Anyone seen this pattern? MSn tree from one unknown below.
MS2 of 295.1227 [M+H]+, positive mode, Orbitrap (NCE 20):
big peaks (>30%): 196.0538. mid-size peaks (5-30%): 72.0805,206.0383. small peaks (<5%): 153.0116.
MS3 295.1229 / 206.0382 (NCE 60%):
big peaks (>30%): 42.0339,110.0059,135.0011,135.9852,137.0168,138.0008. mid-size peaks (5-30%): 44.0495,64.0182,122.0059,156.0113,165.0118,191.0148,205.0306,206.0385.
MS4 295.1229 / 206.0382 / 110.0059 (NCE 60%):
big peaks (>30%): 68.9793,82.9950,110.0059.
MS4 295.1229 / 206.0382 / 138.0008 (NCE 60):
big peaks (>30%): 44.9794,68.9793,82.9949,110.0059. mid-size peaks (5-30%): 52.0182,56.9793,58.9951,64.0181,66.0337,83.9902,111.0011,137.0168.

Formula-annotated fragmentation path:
C13H19N4O2S+, minus C4H11NO gives C9H8N3OS+
1. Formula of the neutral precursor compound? C13H18N4O2S
2. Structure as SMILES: CCCC(N)C(=O)N(C)Cc1nc(=O)c2sccc2[nH]1
